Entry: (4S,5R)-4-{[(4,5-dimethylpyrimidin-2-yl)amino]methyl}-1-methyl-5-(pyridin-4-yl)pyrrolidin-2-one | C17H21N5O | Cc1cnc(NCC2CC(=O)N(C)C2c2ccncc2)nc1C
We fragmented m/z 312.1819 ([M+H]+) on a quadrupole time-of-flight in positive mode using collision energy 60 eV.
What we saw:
162.1043	9	C9H12N3+
161.1055	8
147.0897	8
146.0841	11	C9H10N2+
145.0768	14	C9H9N2+
136.0880	94	C7H10N3+
132.0815	8	C9H10N+
130.0660	100	C9H8N+
124.0880	23	C6H10N3+
121.0766	13	C7H9N2+
120.0811	14	C8H10N+
117.0583	60	C8H7N+
107.0613	63	C6H7N2+
106.0659	7	C7H8N+
105.0456	44	C6H5N2+
103.0552	22	C8H7+
94.0659	18	C6H8N+
91.0547	8
80.0507	55	C5H6N+
77.0395	8	C6H5+
